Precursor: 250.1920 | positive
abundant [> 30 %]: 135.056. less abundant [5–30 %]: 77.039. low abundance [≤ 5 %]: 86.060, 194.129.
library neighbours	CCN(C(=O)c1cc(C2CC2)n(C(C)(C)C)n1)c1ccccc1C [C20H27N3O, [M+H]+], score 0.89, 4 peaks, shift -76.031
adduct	[M+H]+
candidate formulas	C11H24FN3O2 (-2.1 ppm), C14H23N3O (+2.5 ppm), C12H28NO2P (-4.2 ppm), C13H28ClNO (-4.9 ppm), C7H20FN9 (+8.6 ppm)
formula	C14H23N3O
groups	amide, pyrazole
smiles	CCN(C)C(=O)c1cc(C2CC2)nn1C(C)(C)C
instrument	Bruker timsTOF Pro 2
collision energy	40 eV
ccs	230.7
